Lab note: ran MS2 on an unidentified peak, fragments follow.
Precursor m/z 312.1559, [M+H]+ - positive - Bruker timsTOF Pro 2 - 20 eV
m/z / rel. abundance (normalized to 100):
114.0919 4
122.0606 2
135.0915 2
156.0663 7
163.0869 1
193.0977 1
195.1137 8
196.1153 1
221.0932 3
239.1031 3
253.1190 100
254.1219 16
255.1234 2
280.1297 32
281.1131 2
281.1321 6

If [M+H]+ is correct, the neutral compound is 312.1559 - 1.0073 = 311.1486 Da.
Considering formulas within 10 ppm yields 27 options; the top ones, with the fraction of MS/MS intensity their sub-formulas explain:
C14H21N3O5 +1.6 ppm, 88%
C12H23F2N3O2S +2.3 ppm, 81%
C9H22ClN7O3 +4.4 ppm, 82%
C13H24F2NO3P +7.8 ppm, 83%
m/z 221.0932: C11H13N2O3+ (C14H21N3O5); unassigned (C13H24F2NO3P).
Result: C14H21N3O5 explains the most MS/MS signal at +1.6 ppm, RDBE 6.
Explaining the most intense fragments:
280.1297 C13H18N3O4+, loss of methanol (CH4O)
253.1190 C12H17N2O4+, loss of C2H5NO
195.1137 C10H15N2O2+, loss of C4H7NO3
156.0663 C7H10NO3+, loss of C7H12N2O2
114.0919 C6H12NO+, loss of C8H10N2O4
Structural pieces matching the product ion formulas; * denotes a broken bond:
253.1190 *C1(COC)CCCN1C(=O)c1cc(COC)on1
114.0919 *N1CCCC1(*)COC
Record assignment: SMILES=CNC(=O)C1(COC)CCCN1C(=O)c1cc(COC)on1; formula=C14H21N3O5
